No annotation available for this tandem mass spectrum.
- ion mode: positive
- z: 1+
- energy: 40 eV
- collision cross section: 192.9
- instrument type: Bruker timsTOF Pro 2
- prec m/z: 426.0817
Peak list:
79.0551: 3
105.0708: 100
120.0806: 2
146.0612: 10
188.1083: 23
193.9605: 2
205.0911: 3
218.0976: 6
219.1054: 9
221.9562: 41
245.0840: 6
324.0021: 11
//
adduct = [M+H]+
formula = C21H20BrN3O2
smiles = O=C(NCc1cccc(CN2CCCC2=O)c1)c1cc2cc(Br)ccc2[nH]1
